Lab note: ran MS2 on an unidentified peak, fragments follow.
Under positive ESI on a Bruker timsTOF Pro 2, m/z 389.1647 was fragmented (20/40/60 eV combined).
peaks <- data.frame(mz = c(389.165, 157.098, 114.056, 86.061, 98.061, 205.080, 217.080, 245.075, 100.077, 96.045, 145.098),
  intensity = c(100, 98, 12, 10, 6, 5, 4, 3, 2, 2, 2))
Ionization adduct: [M+H]+
Molecular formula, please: C19H24N4O3S
Please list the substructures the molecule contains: amide, tertiary amine, benzene ring, morpholine, thiazole
In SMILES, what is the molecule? CNC(=O)C1CN(CC(=O)Nc2ncc(Cc3cccc(C)c3)s2)CCO1
Assigned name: N-methyl-4-[({5-[(3-methylphenyl)methyl]-1,3-thiazol-2-yl}carbamoyl)methyl]morpholine-2-carboxamide
